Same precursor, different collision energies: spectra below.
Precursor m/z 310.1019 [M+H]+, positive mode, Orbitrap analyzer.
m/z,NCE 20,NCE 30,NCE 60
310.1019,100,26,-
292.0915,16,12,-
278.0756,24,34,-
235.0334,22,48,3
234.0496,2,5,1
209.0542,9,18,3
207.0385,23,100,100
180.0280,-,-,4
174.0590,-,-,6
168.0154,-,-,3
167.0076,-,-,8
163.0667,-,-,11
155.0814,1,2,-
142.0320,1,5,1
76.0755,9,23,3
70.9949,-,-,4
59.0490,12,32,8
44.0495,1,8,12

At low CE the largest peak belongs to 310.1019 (C14H17FN3O2S+); by high CE, 207.0385 (C10H8FN2S+) is largest.
Product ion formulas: 292.0915 C14H15FN3OS+; 278.0756 C13H13FN3OS+; 235.0334 C11H8FN2OS+; 209.0542 C10H10FN2S+; 207.0385 C10H8FN2S+; 76.0755 C3H10NO+; 59.0490 C3H7O+; 44.0495 C2H6N+
Elemental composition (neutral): C14H16FN3O2S
Output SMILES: COCCNC(=O)Cc1csc(Nc2ccc(F)cc2)n1
